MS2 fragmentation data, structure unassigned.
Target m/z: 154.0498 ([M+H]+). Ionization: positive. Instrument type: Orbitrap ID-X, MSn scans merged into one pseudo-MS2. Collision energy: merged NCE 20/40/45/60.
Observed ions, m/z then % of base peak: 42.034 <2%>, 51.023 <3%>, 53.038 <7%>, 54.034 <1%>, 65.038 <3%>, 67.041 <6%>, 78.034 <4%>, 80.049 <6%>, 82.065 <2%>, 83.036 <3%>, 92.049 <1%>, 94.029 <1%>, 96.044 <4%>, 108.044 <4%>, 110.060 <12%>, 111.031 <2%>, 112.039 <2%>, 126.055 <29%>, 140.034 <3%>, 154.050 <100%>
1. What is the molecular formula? C7H7NO3
2. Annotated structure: Cn1cc(C(=O)O)ccc1=O
